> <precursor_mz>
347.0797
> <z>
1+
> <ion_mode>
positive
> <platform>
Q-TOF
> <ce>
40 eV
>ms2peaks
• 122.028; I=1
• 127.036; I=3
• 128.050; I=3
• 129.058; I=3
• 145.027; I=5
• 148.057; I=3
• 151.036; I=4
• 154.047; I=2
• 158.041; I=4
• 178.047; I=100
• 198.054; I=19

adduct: [M+H]+
formula: C13H13F3N4O2S
precursor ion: C13H14F3N4O2S+
fragments: 145.027 C7H4F3+
smiles: O=S(=O)(NCc1cn(-c2ccccc2C(F)(F)F)nn1)C1CC1
